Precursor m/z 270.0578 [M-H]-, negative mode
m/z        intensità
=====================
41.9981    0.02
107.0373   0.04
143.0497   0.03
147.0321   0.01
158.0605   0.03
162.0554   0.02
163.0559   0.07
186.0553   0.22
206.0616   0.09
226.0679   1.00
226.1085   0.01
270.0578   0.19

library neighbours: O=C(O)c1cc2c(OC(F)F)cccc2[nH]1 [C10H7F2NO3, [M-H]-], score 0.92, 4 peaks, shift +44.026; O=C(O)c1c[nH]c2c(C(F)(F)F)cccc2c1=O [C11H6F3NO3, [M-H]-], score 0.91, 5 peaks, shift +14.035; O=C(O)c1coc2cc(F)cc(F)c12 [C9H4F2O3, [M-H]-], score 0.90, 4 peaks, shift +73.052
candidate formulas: C6H12F2N5O3P (+1.8 ppm), C12H11F2NO4 (-2.0 ppm), C13H12F3NS (+3.0 ppm), C7H14FN3O5S (+4.6 ppm); 16 CHNOPSFCl formulas within 5 ppm
formula: C12H11F2NO4
name: 5-(3,3-difluorocyclobutaneamido)-2-hydroxybenzoic acid
smiles: O=C(O)c1cc(NC(=O)C2CC(F)(F)C2)ccc1O
instrument: Orbitrap ID-X
collision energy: 30% (normalized)
